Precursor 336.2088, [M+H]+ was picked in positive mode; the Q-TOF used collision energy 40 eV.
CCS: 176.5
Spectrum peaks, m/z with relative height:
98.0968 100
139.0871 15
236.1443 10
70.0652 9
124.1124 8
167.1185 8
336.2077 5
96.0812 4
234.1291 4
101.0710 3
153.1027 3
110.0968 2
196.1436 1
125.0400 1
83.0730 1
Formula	C18H26FN3O2
Smiles	CN1CCN(C2CCN(CCCOc3ccc(F)cc3)CC2)C1=O
Name	1-{1-[3-(4-fluorophenoxy)propyl]piperidin-4-yl}-3-methylimidazolidin-2-one
